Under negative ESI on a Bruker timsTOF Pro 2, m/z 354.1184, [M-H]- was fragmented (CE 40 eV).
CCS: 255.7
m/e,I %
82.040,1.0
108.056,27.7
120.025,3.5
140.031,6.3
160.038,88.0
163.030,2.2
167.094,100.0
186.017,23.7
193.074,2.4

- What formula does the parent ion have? C15H15F3N5O2-
- m/z 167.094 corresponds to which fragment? C7H11N4O-
- Based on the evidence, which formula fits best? C15H16F3N5O2
- Equivalents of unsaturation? 9
- Which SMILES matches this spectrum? O=C(Cc1cnccc1C(F)(F)F)NCC1CCC(c2ncn[nH]2)O1
